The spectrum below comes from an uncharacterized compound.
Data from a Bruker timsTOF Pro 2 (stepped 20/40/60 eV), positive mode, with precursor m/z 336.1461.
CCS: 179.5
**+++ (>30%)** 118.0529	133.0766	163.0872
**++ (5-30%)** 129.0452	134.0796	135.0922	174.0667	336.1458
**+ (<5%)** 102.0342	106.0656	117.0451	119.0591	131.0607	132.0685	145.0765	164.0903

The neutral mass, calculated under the [M+H]+ assumption, is 336.1461 - 1.0073 = 335.1388 Da.
Formula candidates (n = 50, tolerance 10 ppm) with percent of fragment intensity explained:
C15H18FN5O3 -1.6 ppm, 94%
C18H17N5O2 +1.8 ppm, 94%
C16H22N3O3P -3.1 ppm, 94%
C17H22ClN3O2 -3.7 ppm, 94%
C15H21N5O2S -8.3 ppm, 94%
Tied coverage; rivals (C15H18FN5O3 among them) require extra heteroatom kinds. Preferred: C18H17N5O2, +1.8 ppm, RDBE 13.
Working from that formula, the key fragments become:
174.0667 C9H8N3O+, loss of C9H10N2O
163.0872 C9H11N2O+, loss of C9H7N3O
133.0766 C8H9N2+, loss of C10H9N3O2
129.0452 C8H5N2+, loss of C10H13N3O2
118.0529 C7H6N2+, loss of C11H12N3O2
Fragment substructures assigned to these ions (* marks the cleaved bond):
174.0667 *NC(=O)c1cnc2ccccc2n1
163.0872 *C1(c2ncccn2)CCOCC1
129.0452 *c1cnc2ccccc2n1
Result: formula C18H17N5O2, SMILES O=C(NC1(c2ncccn2)CCOCC1)c1cnc2ccccc2n1
